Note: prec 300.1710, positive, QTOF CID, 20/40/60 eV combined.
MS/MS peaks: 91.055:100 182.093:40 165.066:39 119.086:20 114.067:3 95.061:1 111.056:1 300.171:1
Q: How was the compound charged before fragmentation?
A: [M+H]+
Q: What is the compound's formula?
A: C17H21N3O2
Q: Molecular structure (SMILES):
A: CCC(NC(=O)CCc1nnc(C2CC2)o1)c1ccccc1
Q: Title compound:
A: 3-(5-cyclopropyl-1,3,4-oxadiazol-2-yl)-N-(1-phenylpropyl)propanamide
